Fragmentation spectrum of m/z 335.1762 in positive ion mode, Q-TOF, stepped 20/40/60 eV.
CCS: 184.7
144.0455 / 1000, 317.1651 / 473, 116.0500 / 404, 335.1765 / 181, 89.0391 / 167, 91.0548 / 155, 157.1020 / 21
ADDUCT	[M+H]+
FORMULA	C21H22N2O2
NEUTRAL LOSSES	H2O (water) to 317.1651
GROUPS	amide; alcohol; nitrile; benzene ring; piperidine
SMILES	Cc1ccc(C(=O)N2CCCC(CO)(c3ccccc3)C2)cc1C#N
